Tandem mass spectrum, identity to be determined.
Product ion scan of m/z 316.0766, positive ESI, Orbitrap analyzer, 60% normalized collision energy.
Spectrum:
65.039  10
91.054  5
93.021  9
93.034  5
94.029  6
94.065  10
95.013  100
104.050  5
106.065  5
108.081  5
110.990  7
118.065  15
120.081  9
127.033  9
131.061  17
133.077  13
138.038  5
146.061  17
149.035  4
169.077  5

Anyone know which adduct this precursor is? [M+H]+
Neutral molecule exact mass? 315.0678
MS2 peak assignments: 146.061 C9H8NO+, 120.081 C8H10N+, 118.065 C8H8N+, 94.065 C6H8N+, 91.054 C7H7+
Predicted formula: C15H13N3O3S
Propose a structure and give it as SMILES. Cc1ccccc1NC(=O)CSc1nnc(-c2ccco2)o1
